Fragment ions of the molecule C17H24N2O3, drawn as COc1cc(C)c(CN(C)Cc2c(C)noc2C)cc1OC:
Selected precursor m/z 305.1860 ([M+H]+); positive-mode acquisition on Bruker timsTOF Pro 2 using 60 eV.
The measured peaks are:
DOMINANT:
121.065 [C8H9O+]
INTERMEDIATE:
79.056; 104.062 [C8H8+]; 105.072 [C8H9+]; 110.061 [C6H8NO+]; 119.049 [C8H7O+]; 122.073 [C8H10O+]; 135.045 [C8H7O2+]; 149.059 [C9H9O2+]; 150.069 [C9H10O2+]
